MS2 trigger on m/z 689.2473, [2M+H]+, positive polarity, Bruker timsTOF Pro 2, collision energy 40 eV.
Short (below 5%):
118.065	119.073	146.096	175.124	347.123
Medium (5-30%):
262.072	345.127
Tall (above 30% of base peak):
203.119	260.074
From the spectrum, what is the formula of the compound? C18H20N2O3S
Identify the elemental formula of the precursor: C36H41N4O6S2+
Major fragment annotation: 345.127 C18H21N2O3S+, 260.074 C14H14NO2S+, 203.119 C12H15N2O+
Moieties: amide; sulfone; aniline nitrogen; benzene ring
Give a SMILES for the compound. O=C(CNc1cccc(CS(=O)(=O)c2ccccc2)c1)NC1CC1
